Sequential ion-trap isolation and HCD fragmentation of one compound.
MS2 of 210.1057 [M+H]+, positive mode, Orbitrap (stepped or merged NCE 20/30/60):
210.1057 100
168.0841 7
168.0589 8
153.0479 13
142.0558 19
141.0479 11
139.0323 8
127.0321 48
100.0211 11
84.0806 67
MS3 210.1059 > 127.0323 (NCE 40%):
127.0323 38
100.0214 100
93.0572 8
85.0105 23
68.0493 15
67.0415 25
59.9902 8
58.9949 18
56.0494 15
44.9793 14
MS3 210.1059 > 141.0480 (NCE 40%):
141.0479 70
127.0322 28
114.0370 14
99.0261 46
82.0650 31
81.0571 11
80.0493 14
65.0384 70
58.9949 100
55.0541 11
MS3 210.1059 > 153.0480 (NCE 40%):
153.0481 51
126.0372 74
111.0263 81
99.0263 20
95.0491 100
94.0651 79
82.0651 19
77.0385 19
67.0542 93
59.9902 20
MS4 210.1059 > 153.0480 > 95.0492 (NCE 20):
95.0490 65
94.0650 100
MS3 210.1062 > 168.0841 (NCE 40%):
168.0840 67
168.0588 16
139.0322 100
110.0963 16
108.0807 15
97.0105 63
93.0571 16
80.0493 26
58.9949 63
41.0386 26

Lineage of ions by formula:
C10H16N3S+ -(C5H9N)-> C5H7N2S+
C10H16N3S+ -(C4H7N)-> C6H9N2S+
C10H16N3S+ -(C3H7N)-> C7H9N2S+
C10H16N3S+ -(CH2N2)-> C9H14NS+
Q: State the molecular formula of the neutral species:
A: C10H15N3S
Q: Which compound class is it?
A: Azepines
Q: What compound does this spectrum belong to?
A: Talipexole
Q: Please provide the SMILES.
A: C=CCN1CCc2nc(N)sc2CC1
